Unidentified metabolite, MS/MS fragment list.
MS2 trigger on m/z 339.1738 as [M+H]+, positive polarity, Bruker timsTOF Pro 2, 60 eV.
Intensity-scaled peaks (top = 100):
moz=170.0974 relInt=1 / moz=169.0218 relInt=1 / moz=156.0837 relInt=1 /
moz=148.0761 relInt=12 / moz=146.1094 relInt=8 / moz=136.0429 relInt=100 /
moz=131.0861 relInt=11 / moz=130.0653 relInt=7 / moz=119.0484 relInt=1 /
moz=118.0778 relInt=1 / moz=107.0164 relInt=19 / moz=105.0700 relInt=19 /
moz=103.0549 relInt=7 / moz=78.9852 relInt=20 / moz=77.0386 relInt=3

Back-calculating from [M+H]+, 339.1738 - 1.0073 yields a neutral mass of 338.1665 Da.
Got 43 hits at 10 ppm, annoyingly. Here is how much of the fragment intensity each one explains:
C17H26N2O3S +0.3 ppm, 94%
C15H20F2N6O -0.4 ppm, 86%
C11H27N6O2PS +3.4 ppm, 85%
Annotation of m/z 78.9852 as CH3O2S+ requires C17H26N2O3S; C15H20F2N6O cannot supply it.
Formula C17H26N2O3S matches the most product ion signal (+0.3 ppm, 6 rings plus double bonds).
Peak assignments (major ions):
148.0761 C9H10NO+, loss of C8H17NO2S
146.1094 C11H14+, loss of C6H13N2O3S
136.0429 C4H10NO2S+, loss of C13H17NO
131.0861 C10H11+, loss of C7H16N2O3S
130.0653 C9H8N+, loss of C8H19NO3S
107.0164 C3H7O2S+, loss of C14H20N2O
105.0700 C8H9+, loss of C9H18N2O3S
103.0549 C8H7+, loss of C9H20N2O3S
78.9852 CH3O2S+, loss of C16H24N2O
Annotation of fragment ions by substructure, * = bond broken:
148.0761 *C(=O)NCCc1ccc(*)cc1
146.1094 *Cc1ccc(C(C)(C)C)cc1
136.0429 *N1CCS(=O)(=O)CC1
131.0861 *c1ccc(C(C)(C)C)cc1
Hence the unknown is CC(C)(C)c1ccc(CCNC(=O)N2CCS(=O)(=O)CC2)cc1, corresponding to C17H26N2O3S.
